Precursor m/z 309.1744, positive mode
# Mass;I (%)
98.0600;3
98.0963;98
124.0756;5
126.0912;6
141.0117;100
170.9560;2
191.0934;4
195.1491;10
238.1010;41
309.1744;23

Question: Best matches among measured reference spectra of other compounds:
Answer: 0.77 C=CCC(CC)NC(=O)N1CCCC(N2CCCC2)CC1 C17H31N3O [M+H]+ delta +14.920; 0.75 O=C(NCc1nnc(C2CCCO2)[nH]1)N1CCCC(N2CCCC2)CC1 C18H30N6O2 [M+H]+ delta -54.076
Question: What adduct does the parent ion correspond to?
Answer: [M+H]+
Question: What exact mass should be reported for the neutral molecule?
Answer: 308.1671
Question: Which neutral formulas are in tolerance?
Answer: C15H24N4OS (+0.1 ppm), C15H30ClO2P (-0.2 ppm), C13H26FN2O3P (+2.0 ppm), C12H22F2N4O3 (+3.7 ppm), C14H28O5S (+4.5 ppm); 9 CHNOPSFCl formulas within 5 ppm
Question: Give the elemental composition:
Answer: C15H24N4OS
Question: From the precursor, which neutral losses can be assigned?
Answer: C4H9N (pyrrolidine) to 238.1010
Question: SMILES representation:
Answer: CNc1ncc(C(=O)N2CCCC(N3CCCC3)CC2)s1
Question: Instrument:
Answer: Orbitrap ID-X
Question: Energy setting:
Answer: 30% (normalized)
